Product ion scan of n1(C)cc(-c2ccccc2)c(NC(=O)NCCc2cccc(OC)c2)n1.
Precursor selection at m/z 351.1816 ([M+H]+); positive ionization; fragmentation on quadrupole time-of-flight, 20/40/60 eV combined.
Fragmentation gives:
77.039 111 C6H5+
79.054 138 C6H7+
103.055 156 C8H7+
105.070 352 C8H9+
120.058 83
130.066 76 C9H8N+
135.081 999 C9H11O+
152.108 250 C9H14NO+
174.103 223 C10H12N3+
182.072 62 C11H8N3+
200.082 336 C11H10N3O+
351.182 696 C20H23N4O2+
Collision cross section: 181.1
